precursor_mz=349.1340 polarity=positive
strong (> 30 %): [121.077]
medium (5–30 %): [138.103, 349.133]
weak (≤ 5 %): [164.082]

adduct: [M+H]+
neutral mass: 348.1256
candidate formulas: C14H14F2N8O (+2.5 ppm), C16H20N4O3S (+3.2 ppm), C13H21F5N2OS (-7.9 ppm), C15H25Cl2F3O (+9.4 ppm); 86 CHNOPSFCl formulas within 10 ppm
formula: C16H20N4O3S
fragments: 164.082 C8H10N3O+, 138.103 C7H12N3+, 121.077 C7H9N2+
smiles: C1CCc2cn[nH]c2C1NC(=O)NCc1ccc(S(C)(=O)=O)cc1
instrument: Bruker timsTOF Pro 2
collision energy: 20 eV
ccs: 172.3
